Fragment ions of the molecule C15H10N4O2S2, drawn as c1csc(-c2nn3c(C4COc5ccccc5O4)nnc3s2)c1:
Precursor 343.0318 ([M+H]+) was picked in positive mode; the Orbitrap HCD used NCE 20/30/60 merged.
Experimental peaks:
235.0107   100 C9H7N4S2+ | 343.0314   89 C15H11N4O2S2+ | 123.0007   79 | 121.0281   16 C7H5O2+ | 208.9950   9 C7H5N4S2+ | 95.9898   8 | 223.0107   7 C8H7N4S2+ | 126.9667   6 | 181.9838   4 | 124.0085   4 | 114.9667   3 | 162.0548   3
